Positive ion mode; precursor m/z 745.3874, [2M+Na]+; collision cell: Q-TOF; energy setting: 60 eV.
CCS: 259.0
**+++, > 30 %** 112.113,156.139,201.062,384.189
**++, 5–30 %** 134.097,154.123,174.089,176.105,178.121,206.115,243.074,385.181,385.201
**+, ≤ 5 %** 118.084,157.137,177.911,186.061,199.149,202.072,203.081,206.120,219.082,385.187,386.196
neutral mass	361.2002
formula	C19H27N3O4
smiles	COc1ccc(-c2noc(CN3CCCCCC3CCO)n2)c(OC)c1
